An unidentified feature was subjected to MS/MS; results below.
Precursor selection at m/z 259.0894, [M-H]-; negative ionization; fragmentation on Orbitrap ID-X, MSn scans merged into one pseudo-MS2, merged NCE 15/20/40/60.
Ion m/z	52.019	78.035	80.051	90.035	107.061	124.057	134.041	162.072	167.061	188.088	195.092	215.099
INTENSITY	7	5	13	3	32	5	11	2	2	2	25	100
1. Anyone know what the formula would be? C14H13FN2O2
2. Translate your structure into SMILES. Cc1cc(F)c(C(=O)O)cc1-n1cnc(C2CC2)c1
3. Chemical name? 5-(4-cyclopropyl-1H-imidazol-1-yl)-2-fluoro-4-methylbenzoic acid
